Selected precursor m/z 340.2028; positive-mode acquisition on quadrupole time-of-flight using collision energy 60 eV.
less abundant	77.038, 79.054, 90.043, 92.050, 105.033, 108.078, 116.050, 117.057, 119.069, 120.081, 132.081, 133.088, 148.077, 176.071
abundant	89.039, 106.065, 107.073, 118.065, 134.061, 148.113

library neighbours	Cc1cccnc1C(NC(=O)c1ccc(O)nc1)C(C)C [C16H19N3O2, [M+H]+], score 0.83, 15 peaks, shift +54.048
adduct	[M+H]+
formula	C20H25N3O2
precursor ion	C20H26N3O2+
fragments	148.113 C10H14N+, 118.065 C8H8N+, 107.073 C7H9N+, 106.065 C7H8N+, 89.039 C7H5+
diagnostic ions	105.033 = benzoyl; 77.038 = phenyl
rdbe	10
smiles	CC(=O)NCc1ccc(C(=O)NC(c2ncccc2C)C(C)C)cc1
